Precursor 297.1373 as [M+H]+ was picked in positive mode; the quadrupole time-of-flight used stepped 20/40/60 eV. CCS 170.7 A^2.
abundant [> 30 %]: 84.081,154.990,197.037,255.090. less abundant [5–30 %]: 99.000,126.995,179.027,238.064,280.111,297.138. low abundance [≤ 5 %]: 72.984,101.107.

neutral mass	296.1292
precursor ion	C15H22ClN2O2+
neutral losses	C3H6 (propene) to 255.090
formula	C15H21ClN2O2
groups	amide; primary amine; benzene ring; piperidine; aryl chloride
smiles	CC(C)Oc1ccc(Cl)cc1C(=O)N1CCCC(N)C1
name	1-[5-chloro-2-(propan-2-yloxy)benzoyl]piperidin-3-amine
